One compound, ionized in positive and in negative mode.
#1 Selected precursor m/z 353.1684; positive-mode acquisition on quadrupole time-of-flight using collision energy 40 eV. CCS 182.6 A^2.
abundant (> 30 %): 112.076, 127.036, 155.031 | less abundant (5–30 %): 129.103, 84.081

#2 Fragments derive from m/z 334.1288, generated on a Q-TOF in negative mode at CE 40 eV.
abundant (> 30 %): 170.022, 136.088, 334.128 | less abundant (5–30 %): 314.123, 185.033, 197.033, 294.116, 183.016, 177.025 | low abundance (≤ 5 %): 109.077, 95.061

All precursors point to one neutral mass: 335.1346 from 353.1684 as [M+NH4]+, 335.1361 from 334.1288 as [M-H]-.
Which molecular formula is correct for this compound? C16H16F3N5. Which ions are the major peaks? from the [M+NH4]+ precursor, 127.036 C7H5F2+, 112.076 C4H8N4+. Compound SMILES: N#Cc1cc(C(F)(F)F)ccc1NCc1nnc2n1CCCCC2.
